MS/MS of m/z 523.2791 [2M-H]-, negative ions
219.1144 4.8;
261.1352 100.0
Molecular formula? C13H18N4O2. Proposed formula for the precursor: C26H35N8O4-. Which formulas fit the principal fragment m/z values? 261.1352 C13H17N4O2-. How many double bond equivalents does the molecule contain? 7. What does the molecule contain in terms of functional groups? amide, pyrrolidine, pyrimidine. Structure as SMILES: c1c(O)nc(N)nc1C1CCN(C(=O)C2(C)CC2)C1. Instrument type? Bruker timsTOF Pro 2. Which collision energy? 40 eV. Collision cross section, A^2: 253.5.
